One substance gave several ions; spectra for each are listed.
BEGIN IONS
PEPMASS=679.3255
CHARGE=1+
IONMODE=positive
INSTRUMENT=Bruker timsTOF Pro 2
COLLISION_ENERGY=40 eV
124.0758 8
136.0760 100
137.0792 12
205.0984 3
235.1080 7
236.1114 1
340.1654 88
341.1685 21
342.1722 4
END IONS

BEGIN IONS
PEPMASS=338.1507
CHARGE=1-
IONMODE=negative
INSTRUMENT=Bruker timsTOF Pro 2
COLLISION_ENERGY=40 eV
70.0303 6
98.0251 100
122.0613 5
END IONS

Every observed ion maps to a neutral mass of 339.1591 from 679.3255 as [2M+H]+; 339.1580 from 338.1507 as [M-H]-.
Which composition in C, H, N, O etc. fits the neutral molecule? C19H21N3O3. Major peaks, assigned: from the [2M+H]+ precursor, 340.1654 C19H22N3O3+, 235.1080 C12H15N2O3+, 205.0984 C11H13N2O2+, 136.0760 C8H10NO+, 124.0758 C7H10NO+. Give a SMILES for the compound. C1(=O)CC(C(=O)NCc2c(C)cc(C)[nH]c2=O)CN1c1ccccc1. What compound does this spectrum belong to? N-[(4,6-dimethyl-2-oxo-1,2-dihydropyridin-3-yl)methyl]-5-oxo-1-phenylpyrrolidine-3-carboxamide.
